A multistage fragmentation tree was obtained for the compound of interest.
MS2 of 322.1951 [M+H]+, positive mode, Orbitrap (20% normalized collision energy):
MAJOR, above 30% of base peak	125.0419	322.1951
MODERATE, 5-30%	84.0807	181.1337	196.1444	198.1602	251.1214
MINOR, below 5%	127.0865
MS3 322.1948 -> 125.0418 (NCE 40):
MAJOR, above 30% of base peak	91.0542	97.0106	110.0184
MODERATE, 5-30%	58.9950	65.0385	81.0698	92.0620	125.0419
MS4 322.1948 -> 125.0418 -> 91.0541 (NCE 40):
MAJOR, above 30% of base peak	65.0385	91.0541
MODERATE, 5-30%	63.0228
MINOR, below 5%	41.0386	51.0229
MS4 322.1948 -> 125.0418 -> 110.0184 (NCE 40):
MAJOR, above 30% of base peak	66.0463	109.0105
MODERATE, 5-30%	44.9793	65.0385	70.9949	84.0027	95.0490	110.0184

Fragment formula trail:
C17H28N3OS+ -(C10H19N3O)-> C7H9S+ -(H2S)-> C7H7+
C17H28N3OS+ -(C10H19N3O)-> C7H9S+ -(CH3)-> C6H6S+
FORMULA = C17H27N3OS
SMILES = CCc1ccc(CNC(=O)N2CCCC(N3CCCC3)C2)s1
